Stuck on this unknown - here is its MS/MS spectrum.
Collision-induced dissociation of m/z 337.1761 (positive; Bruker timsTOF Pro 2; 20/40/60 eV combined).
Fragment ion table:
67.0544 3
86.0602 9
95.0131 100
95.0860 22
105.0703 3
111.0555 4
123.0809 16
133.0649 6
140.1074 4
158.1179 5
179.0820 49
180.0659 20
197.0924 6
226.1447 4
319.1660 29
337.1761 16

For [M+H]+ the neutral molecule weighs 337.1761 - 1.0073 = 336.1688.
Q: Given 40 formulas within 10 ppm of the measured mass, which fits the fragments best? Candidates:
C17H24N2O5 +0.9 ppm, 100%
C15H26F2N2O2S +1.5 ppm, 80%
C15H21FN6O2 -6.5 ppm, 79%
C13H20N8O3 +8.9 ppm, 90%
Consensus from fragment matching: C17H24N2O5 (+0.9 ppm error, RDBE 7).
How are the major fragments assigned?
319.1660 C17H23N2O4+, loss of water (H2O)
180.0659 C9H10NO3+, loss of C8H15NO2
179.0820 C9H11N2O2+, loss of C8H14O3
95.0860 C7H11+, loss of C10H14N2O5
95.0131 C5H3O2+, loss of C12H22N2O3
Structural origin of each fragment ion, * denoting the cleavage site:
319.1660 *C(=O)C1CCCCCC1NC(=O)CCCNC(=O)c1ccco1
180.0659 *C(=O)CCCNC(=O)c1ccco1
95.0860 *C1CCCCCC1*
95.0131 *C(=O)c1ccco1
We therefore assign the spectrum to O=C(CCCNC(=O)c1ccco1)NC1CCCCCC1C(=O)O, a compound of formula C17H24N2O5.
